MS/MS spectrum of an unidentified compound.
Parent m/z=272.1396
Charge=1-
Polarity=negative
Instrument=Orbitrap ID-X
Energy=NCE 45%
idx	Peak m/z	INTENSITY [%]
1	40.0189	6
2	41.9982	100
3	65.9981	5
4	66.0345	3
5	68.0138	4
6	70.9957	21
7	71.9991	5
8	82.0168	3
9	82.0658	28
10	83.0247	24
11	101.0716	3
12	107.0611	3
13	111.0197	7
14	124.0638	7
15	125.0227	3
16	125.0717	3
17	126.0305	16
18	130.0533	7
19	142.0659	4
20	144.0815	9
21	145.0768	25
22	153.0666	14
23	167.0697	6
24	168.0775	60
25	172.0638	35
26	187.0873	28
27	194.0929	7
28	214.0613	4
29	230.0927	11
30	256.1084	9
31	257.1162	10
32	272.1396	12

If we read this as [M-H]-, the neutral should be 272.1396 + 1.0073 = 273.1469 Da.
Within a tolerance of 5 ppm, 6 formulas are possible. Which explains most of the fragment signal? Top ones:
C10H20ClN7 0.0 ppm, 22%
C10H19F4N3O +1.7 ppm, 29%
C8H16FN9O +2.5 ppm, 63%
C15H19N3O2 -3.1 ppm, 94%
C7H21ClFN7O -4.2 ppm, 31%
C8H16FN9O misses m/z 126.0305; C15H19N3O2 gets it as C4H4N3O2-.
Looks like C15H19N3O2 is the answer: fragments fit, -3.1 ppm, RDBE 8.
What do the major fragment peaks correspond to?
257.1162 C14H15N3O2-, loss of a methyl radical (CH3)
230.0927 C12H12N3O2-, loss of propene (C3H6)
168.0775 C7H10N3O2-, loss of C8H8
153.0666 C7H9N2O2-, loss of C8H9N
126.0305 C4H4N3O2-, loss of C11H14
83.0247 C3H3N2O-, loss of C12H15NO
41.9982 CNO-, loss of C14H18N2O; cyanate
Q: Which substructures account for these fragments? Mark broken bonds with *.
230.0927 *n1c(=O)cc(NC(C)c2ccccc2)[nH]c1=O
168.0775 *Nc1cc(=O)n(C(C)C)c(=O)[nH]1
153.0666 *c1cc(=O)n(C(C)C)c(=O)[nH]1
126.0305 *Nc1cc(=O)n(*)c(=O)[nH]1
Confirmed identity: Mavacamten, C15H19N3O2, CC(Nc1cc(=O)n(C(C)C)c(=O)[nH]1)c1ccccc1
